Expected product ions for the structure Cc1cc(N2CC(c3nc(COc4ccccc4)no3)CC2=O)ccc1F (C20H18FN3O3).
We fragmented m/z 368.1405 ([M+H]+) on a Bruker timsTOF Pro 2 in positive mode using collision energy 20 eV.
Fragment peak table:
+++ 30-100%: m/z 138.0720 [C8H9FN+], 203.0823, 231.0774 [C12H11N2O3+], 368.1417 [C20H19FN3O3+]
++ 5-30%: m/z 107.0495 [C7H7O+], 132.0452, 149.0717, 192.0827 [C11H11FNO+]
CCS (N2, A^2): 181.7
